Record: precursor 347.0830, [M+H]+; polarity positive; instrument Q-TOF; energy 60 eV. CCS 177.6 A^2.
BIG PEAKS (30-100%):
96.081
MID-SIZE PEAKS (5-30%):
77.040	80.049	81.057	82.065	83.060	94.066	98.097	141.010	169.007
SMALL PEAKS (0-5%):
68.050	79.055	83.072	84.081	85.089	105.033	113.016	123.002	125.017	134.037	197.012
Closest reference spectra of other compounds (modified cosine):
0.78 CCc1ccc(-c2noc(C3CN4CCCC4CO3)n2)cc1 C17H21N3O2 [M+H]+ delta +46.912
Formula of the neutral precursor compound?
C14H19ClN2O4S
Formula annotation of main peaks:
141.010 C7H6ClO+, 98.097 C6H12N+, 96.081 C6H10N+, 94.066 C6H8N+, 83.060 C4H7N2+, 82.065 C5H8N+, 81.057 C5H7N+, 77.040 C6H5+
Enter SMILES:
Cc1c(Cl)cc(C(=O)O)cc1S(=O)(=O)NCC1CCN(C)C1
Can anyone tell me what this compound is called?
3-chloro-4-methyl-5-{[(1-methylpyrrolidin-3-yl)methyl]sulfamoyl}benzoic acid
